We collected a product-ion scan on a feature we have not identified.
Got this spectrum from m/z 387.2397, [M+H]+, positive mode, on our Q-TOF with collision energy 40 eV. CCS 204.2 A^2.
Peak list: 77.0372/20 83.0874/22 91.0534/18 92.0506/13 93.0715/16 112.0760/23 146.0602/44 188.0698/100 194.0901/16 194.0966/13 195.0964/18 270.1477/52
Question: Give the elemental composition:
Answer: C21H30N4O3
Question: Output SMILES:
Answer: Cc1noc(C2CCN(C(=O)NCc3cccc(COC(C)(C)C)c3)CC2)n1
